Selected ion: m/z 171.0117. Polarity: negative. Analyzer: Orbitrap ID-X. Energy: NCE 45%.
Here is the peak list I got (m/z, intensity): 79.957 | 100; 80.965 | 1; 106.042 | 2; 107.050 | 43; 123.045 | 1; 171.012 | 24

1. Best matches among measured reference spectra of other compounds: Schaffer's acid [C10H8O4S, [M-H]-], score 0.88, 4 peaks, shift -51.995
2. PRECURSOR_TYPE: [M-H]-
3. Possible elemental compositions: C5H10F2S2 (-1.3 ppm), C7H8O3S (-2.6 ppm), C4H6F2O5 (+3.8 ppm), C5H2F2N4O (-4.0 ppm)
4. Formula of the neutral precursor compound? C7H8O3S
5. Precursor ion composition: C7H7O3S-
6. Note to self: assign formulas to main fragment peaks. 79.957 O3S-
7. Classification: Benzenesulfonic acids and derivatives
8. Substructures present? sulfonic acid, benzene ring
9. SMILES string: Cc1ccc(S(=O)(=O)O)cc1
10. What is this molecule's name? P-toluenesulfonic acid
